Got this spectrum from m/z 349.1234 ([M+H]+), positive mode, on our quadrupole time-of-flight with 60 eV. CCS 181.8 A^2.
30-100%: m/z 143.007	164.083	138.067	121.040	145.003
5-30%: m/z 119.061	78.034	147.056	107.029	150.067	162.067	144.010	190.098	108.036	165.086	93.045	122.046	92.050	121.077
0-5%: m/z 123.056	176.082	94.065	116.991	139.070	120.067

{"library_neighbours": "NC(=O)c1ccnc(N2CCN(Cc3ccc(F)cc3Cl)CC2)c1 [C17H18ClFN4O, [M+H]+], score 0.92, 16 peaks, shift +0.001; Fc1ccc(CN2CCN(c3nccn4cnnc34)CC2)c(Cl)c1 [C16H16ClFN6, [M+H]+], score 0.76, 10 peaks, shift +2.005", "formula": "C17H18ClFN4O", "precursor_ion": "C17H19ClFN4O+", "fragments": "164.083 C8H10N3O+; 143.007 C7H5ClF+; 138.067 C6H8N3O+", "smiles": "NC(=O)c1ccnc(N2CCN(Cc3c(F)cccc3Cl)CC2)c1", "name": "2-{4-[(2-chloro-6-fluorophenyl)methyl]piperazin-1-yl}pyridine-4-carboxamide"}
